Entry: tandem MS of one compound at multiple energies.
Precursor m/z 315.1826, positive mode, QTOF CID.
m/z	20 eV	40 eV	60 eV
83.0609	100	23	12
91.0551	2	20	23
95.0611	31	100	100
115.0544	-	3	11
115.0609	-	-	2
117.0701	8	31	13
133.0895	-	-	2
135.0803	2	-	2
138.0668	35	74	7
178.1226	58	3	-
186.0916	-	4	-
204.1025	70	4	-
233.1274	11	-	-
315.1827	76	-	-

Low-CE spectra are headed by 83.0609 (C4H7N2+); high-CE spectra are headed by 95.0611 (C5H7N2+).
What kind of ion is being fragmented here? [M+H]+
Annotate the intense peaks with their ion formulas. 233.1274 C13H17N2O2+, 204.1025 C12H14NO2+, 178.1226 C11H16NO+, 138.0668 C6H8N3O+, 117.0701 C9H9+, 115.0544 C9H7+, 95.0611 C5H7N2+, 91.0551 C7H7+
Q: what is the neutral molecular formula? C17H22N4O2
What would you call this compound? 2-benzyl-N-[(1-methyl-1H-pyrazol-4-yl)methyl]morpholine-4-carboxamide
Predicted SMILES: n1cc(CNC(=O)N2CCOC(Cc3ccccc3)C2)cn1C
